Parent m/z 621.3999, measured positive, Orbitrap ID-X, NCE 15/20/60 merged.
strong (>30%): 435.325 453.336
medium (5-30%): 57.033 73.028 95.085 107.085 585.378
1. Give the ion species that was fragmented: [M+H]+
2. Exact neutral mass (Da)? 620.3924
3. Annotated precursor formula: C35H57O9+
4. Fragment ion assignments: 585.378 C35H53O7+, 453.336 C30H45O3+, 435.325 C30H43O2+, 107.085 C8H11+, 95.085 C7H11+, 73.028 C3H5O2+, 57.033 C3H5O+
5. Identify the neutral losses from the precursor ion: H4O2 (two waters) to 585.378
6. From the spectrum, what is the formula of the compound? C35H56O9
7. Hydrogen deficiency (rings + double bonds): 8
8. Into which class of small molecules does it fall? Steroids and steroid derivatives / Steroidal glycosides
9. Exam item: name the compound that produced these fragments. Cimigenol 3-O-beta-D-xylopyranoside
10. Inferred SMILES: C12CCC3C(C)(C)C(OC4OCC(O)C(O)C4O)CCC34CC14CCC1(C)C3C(C)CC4OC3(OC4C(C)(C)O)C(O)C21C
